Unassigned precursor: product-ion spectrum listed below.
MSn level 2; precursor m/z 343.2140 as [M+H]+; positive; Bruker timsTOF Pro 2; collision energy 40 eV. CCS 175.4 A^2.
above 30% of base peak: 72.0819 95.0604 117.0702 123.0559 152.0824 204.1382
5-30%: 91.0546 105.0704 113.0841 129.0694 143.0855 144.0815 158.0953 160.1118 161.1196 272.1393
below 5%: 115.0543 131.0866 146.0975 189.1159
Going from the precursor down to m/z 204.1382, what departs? C6H9N3O
Motif-indicating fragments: 91.0546 = benzyl/tropylium
Neutral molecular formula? C19H26N4O2
Which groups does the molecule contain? amide; tertiary amine; benzene ring; morpholine; pyrazole
2D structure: CCN1CCOC(CNC(=O)Cc2ccnn2C)C1c1ccccc1
